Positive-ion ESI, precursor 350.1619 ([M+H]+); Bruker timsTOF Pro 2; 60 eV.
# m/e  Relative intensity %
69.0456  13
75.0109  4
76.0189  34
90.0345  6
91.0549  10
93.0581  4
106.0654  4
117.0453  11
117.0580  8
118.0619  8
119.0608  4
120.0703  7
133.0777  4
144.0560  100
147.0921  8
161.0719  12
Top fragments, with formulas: 161.0719 C9H9N2O+, 144.0560 C8H6N3+, 117.0453 C7H5N2+, 76.0189 C5H2N+, 69.0456 C3H5N2+
Which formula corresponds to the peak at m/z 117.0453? C7H5N2+
Give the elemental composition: C19H19N5O2
Predicted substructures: amide; aniline nitrogen; benzene ring; pyridine; morpholine; pyrazole
What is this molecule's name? N-[3-(morpholin-4-yl)phenyl]-4-(1H-pyrazol-1-yl)pyridine-2-carboxamide
Translate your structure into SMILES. O=C(Nc1cccc(N2CCOCC2)c1)c1cc(-n2cccn2)ccn1
